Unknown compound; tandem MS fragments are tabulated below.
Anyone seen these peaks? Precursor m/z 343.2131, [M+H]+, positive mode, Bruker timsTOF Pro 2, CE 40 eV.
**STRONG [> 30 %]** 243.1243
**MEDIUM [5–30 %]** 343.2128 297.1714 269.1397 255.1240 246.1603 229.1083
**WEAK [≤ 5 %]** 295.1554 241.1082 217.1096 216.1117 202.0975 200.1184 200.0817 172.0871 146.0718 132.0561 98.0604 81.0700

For [M+H]+ the neutral molecule weighs 343.2131 - 1.0073 = 342.2058.
Exam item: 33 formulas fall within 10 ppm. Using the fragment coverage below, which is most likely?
C19H26N4O2 +0.7 ppm, 99%
C17H31N2O3P -4.1 ppm, 98%
C18H31ClN2O2 -4.6 ppm, 97%
C17H25F3N4 +7.9 ppm, 98%
C15H22N10 +8.6 ppm, 100%
C19H26N4O2 or C15H22N10? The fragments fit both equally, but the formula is C19H26N4O2 (+0.7 ppm, RDBE 9).
Interpretation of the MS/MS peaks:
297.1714 C17H21N4O+, loss of ethanol (C2H6O)
269.1397 C15H17N4O+, loss of C4H10O
255.1240 C14H15N4O+, loss of C5H12O
243.1243 C13H15N4O+, loss of C6H12O
229.1083 C12H13N4O+, loss of C7H14O
217.1096 C11H13N4O+, loss of C8H14O
98.0604 C5H8NO+, loss of C14H19N3O
Pieces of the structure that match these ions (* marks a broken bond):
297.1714 *CC1CCCN(c2ccc(-c3nc(C)c(C)c(=O)[nH]3)cn2)C1
217.1096 *N(*)c1ccc(-c2nc(C)c(C)c(=O)[nH]2)cn1
Our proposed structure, c1cc(N2CCCC(COCC)C2)ncc1-c1nc(C)c(C)c(=O)[nH]1, matches the formula C19H26N4O2.
